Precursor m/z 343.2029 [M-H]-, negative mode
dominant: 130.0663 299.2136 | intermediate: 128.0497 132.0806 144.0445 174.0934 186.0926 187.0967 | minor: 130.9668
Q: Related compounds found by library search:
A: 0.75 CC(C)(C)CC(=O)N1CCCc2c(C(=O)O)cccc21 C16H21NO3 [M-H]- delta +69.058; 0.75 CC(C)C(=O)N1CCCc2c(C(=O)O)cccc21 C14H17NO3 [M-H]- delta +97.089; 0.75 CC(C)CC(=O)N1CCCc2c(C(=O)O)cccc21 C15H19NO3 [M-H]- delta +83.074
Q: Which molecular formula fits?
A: C20H28N2O3
Q: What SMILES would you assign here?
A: CN(CCC(=O)N1Cc2ccccc2C(C(=O)O)C1)C1CCCCC1
Q: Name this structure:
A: 2-{3-[cyclohexyl(methyl)amino]propanoyl}-1,2,3,4-tetrahydroisoquinoline-4-carboxylic acid
Q: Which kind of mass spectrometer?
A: Bruker timsTOF Pro 2
Q: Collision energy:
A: 40 eV
Q: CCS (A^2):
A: 198.2
